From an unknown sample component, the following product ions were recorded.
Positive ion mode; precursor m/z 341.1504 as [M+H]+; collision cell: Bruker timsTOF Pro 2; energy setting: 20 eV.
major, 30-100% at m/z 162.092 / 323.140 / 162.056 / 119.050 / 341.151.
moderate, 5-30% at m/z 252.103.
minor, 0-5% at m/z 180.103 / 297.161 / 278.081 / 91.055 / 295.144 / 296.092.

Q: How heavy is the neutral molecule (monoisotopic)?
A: 340.1423
Q: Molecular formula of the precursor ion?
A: C19H21N2O4+
Q: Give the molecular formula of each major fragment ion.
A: 323.140 C19H19N2O3+, 252.103 C16H14NO2+, 162.092 C10H12NO+, 162.056 C9H8NO2+, 119.050 C8H7O+
Q: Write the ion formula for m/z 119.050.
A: C8H7O+
Q: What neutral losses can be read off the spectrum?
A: H2O (water) to 323.140
Q: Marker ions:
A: 91.055 = benzyl/tropylium
Q: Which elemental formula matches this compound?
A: C19H20N2O4
Q: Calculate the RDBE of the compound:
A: 11
Q: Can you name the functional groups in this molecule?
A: ester; amide; benzene ring; pyridine
Q: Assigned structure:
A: C1CCc2[nH]c(=O)c(C(=O)OCc3cccc(C(=O)N(C)C)c3)cc21
